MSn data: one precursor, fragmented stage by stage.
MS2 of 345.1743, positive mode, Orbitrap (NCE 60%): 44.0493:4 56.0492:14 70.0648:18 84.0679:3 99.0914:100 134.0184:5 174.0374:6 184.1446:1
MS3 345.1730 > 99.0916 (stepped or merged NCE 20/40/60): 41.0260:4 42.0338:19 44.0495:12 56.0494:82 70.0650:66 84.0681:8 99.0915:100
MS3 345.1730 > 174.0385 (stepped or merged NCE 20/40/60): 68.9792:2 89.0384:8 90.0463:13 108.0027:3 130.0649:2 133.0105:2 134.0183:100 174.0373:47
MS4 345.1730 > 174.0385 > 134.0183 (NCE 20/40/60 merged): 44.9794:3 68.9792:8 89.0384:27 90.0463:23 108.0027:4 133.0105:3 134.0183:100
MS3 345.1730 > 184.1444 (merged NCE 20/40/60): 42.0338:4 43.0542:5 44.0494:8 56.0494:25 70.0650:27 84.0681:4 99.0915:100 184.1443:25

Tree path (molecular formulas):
C18H25N4OS+ -(C13H14N2OS)-> C5H11N2+
C18H25N4OS+ -(C8H17N3O)-> C10H8NS+ -(C2H2N)-> C8H6S+
C18H25N4OS+ -(C9H7NS)-> C9H18N3O+
- So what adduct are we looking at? [M+H]+
- What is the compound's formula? C18H24N4OS
- What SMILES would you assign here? CC(C)NC(=O)N1CCN(Cc2nc(-c3ccccc3)cs2)CC1
